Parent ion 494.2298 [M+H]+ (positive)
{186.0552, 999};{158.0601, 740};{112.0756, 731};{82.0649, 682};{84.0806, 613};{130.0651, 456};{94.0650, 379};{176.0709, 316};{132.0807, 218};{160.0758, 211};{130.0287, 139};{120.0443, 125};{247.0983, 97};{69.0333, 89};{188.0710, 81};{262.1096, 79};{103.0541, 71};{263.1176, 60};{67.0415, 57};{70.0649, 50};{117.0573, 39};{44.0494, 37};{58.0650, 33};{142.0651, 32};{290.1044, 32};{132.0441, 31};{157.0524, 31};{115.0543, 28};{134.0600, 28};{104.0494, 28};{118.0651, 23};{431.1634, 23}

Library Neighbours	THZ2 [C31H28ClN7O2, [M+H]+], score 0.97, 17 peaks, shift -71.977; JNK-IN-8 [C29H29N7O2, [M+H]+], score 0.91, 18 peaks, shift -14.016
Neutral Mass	493.2226
Candidate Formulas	C28H27N7O2 (-0.2 ppm), C19H33ClF5N5O2 (-3.6 ppm), C18H34ClFN9O2P (-4.1 ppm); 115 CHNOPSFCl formulas within 5 ppm
Formula	C28H27N7O2
Precursor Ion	C28H28N7O2+
Rdbe	19
Groups	amide; tertiary amine; aniline nitrogen; benzene ring; pyridine; pyrimidine
Name	JNK-IN-7
Smiles	CN(C)CC=CC(=O)Nc1cccc(C(=O)Nc2ccc(Nc3nccc(-c4cccnc4)n3)cc2)c1
Instrument	Orbitrap ID-X
Collision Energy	NCE 60
